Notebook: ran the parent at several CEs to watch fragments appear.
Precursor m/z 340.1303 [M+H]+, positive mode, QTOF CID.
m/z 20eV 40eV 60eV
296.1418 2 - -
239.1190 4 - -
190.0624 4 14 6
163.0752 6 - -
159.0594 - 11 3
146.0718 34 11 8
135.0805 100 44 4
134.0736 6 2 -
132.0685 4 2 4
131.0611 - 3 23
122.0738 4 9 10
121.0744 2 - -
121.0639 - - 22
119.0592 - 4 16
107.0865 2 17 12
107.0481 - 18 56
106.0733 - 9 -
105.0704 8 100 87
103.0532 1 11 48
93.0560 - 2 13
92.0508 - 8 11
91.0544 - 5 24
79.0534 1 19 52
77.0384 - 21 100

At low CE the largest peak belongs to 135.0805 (C9H11O+); by high CE, 77.0384 (C6H5+) is largest.
{"fragments": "190.0624 C9H8N3O2+, 135.0805 C9H11O+, 121.0639 C8H9O+, 119.0592 C7H7N2+, 107.0865 C8H11+, 107.0481 C7H7O+, 105.0704 C8H9+, 103.0532 C8H7+", "formula": "C18H17N3O4", "smiles": "Cc1ccc(C)c(OCC(=O)Nc2cccc(-c3noc(=O)[nH]3)c2)c1", "name": "2-(2,5-dimethylphenoxy)-N-[3-(5-oxo-4,5-dihydro-1,2,4-oxadiazol-3-yl)phenyl]acetamide"}
